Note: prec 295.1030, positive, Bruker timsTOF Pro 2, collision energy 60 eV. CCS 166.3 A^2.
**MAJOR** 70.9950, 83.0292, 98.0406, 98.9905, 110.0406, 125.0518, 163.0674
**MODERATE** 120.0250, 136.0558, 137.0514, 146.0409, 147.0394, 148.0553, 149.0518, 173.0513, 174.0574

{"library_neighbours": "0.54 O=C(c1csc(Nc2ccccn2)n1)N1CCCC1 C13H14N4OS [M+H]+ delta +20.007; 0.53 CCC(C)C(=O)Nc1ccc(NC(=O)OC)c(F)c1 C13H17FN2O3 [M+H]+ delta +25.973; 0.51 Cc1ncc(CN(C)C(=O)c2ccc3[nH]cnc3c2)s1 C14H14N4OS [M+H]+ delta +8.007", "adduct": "[M+H]+", "neutral_mass": "294.0951", "candidate_formulas": "C8H18F3N2O4P (+0.3 ppm), C13H15FN4OS (+2.3 ppm), C10H19N2O6P (-8.0 ppm), C14H16FN2O2P (+8.1 ppm), C7H15ClF4N6 (-8.7 ppm); 37 CHNOPSFCl formulas within 10 ppm", "formula": "C13H15FN4OS", "smiles": "Cc1nnsc1C(=O)Nc1ccc(F)cc1NC(C)C", "name": "N-{4-fluoro-2-[(propan-2-yl)amino]phenyl}-4-methyl-1,2,3-thiadiazole-5-carboxamide"}
